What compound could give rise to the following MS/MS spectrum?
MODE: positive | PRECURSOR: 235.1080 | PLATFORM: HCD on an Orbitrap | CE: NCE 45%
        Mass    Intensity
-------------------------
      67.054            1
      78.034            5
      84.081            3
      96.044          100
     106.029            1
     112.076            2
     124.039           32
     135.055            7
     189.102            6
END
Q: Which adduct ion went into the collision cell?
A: [M+H]+
Q: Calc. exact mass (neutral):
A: 234.1004
Q: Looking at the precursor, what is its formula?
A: C12H15N2O3+
Q: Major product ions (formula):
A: 189.102 C11H13N2O+; 135.055 C7H7N2O+; 124.039 C6H6NO2+; 96.044 C5H6NO+; 78.034 C5H4N+
Q: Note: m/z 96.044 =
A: C5H6NO+
Q: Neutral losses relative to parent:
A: CH2O2 (formic acid (or H2O + CO)) to 189.102
Q: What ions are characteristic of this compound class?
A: 84.081 = tetrahydropyridinium (piperidine type)
Q: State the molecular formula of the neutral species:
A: C12H14N2O3
Q: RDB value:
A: 7
Q: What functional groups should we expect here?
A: carboxylic acid, amide, pyridine, piperidine
Q: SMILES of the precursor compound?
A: O=C(O)C1CCN(C(=O)c2ccccn2)CC1
